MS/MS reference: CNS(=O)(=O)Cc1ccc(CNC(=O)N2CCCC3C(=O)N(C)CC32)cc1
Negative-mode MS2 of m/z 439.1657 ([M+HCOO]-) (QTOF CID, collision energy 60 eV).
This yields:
63.963: 43
78.035: 2
81.035: 3
91.056: 2
92.990: 100
93.997: 98
116.050: 12
118.067: 30
132.081: 83
144.044: 5
151.088: 5
153.104: 32
196.045: 3
239.050: 5
298.150: 4
298.155: 3
